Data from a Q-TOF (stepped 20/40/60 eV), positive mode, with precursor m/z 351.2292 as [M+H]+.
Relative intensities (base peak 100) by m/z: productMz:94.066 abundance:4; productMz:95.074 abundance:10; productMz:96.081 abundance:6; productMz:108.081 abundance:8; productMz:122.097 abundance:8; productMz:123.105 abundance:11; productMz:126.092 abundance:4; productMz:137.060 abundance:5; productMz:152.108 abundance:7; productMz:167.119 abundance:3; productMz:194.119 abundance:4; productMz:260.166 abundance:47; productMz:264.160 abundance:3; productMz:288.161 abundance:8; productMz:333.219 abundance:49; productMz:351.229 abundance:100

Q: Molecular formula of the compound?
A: C19H30N2O4
Q: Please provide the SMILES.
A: CCOc1ccccc1OCCN1CCCC(O)(CC(=O)N(C)C)C1
